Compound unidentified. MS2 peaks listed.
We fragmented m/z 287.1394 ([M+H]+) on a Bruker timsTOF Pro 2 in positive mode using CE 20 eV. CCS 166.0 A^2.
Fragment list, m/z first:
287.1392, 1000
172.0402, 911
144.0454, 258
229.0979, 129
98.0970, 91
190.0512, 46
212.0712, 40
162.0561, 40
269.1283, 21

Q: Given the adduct [M+H]+, what is the neutral mass? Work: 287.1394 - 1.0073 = 286.1321 Da.
Note: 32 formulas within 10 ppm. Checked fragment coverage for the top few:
C8H20ClFN6O2 +0.3 ppm, 100%
C16H18N2O3 +1.3 ppm, 100%
C8H22N4O5S +3.6 ppm, 100%
Result: C16H18N2O3 (+1.3 ppm, RDBE 9). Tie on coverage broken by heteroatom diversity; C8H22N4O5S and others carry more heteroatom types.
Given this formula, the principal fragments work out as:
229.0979 C13H13N2O2+, loss of C3H6O
212.0712 C13H10NO2+, loss of C3H9NO
172.0402 C10H6NO2+, loss of C6H13NO
144.0454 C9H6NO+, loss of C7H13NO2
98.0970 C6H12N+, loss of C10H7NO3
Fragmentation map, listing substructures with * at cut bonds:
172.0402 *C(=O)c1cc2ccccc2c(=O)[nH]1
144.0454 *c1cc2ccccc2c(=O)[nH]1
Identified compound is 3-(2,6-dimethylmorpholine-4-carbonyl)-1,2-dihydroisoquinolin-1-one; C16H18N2O3; CC1CN(C(=O)c2cc3ccccc3c(=O)[nH]2)CC(C)O1
